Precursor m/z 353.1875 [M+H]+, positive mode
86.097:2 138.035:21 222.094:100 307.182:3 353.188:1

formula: C18H25FN2O4
smiles: c1cc(NC(=O)CC(C)C)c(F)cc1C(=O)NC(C(=O)O)C(C)CC
instrument: Bruker timsTOF Pro 2
collision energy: 20 eV
ccs: 193.4
